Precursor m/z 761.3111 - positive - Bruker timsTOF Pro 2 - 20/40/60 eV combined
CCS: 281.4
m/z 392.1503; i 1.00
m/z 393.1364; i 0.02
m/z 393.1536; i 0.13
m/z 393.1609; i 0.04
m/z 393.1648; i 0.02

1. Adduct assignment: [2M+Na]+
2. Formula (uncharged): C19H20FN5O2
3. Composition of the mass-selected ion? C38H40F2N10NaO4+
